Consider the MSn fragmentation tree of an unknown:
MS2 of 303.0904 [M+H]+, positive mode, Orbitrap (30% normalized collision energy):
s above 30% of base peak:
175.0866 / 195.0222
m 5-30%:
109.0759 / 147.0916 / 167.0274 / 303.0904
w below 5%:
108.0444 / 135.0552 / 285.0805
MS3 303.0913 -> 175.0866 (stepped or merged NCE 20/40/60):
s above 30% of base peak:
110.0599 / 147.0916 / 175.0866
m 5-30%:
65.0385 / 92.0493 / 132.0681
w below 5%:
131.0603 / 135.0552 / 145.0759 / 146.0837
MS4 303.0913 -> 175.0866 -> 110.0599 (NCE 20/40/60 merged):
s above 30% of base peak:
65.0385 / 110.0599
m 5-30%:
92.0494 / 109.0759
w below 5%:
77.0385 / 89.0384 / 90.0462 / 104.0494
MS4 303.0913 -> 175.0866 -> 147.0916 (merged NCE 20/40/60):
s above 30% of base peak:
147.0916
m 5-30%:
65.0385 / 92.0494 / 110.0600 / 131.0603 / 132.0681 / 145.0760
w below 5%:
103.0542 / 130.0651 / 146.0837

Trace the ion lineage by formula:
C14H15N4O2S+ -(C4H4N2OS)-> C10H11N2O+ -(CO)-> C9H11N2+
FORMULA	C14H14N4O2S
SMILES	Cc1ccnc(NC(=O)CC2CSc3nccc(=O)n32)c1
